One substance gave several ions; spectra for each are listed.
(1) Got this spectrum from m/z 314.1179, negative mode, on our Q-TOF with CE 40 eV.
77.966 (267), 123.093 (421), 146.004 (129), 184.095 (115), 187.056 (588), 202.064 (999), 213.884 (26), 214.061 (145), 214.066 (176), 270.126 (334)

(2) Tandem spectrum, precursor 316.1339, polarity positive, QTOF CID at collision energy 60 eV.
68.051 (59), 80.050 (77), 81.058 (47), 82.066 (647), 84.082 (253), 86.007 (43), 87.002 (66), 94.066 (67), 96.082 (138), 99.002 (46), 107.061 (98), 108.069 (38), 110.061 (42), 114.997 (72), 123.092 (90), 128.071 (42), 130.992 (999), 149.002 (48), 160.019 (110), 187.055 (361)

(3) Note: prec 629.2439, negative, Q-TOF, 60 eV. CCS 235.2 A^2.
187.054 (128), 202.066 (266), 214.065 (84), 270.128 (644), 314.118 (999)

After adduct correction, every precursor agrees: 315.1252 from 314.1179 as [M-H]-, 315.1266 from 316.1339 as [M+H]+, 315.1256 from 629.2439 as [2M-H]-.
Formula	C13H21N3O4S
Fragments	from the [2M-H]- precursor, 314.118 C13H20N3O4S-; 270.128 C12H20N3O2S-; 214.065 C8H12N3O2S-; 202.066 C7H12N3O2S-; 187.054 C7H11N2O2S-
Smiles	CC(C)Cn1cnc(S(=O)(=O)N2CCC(C(=O)O)CC2)c1
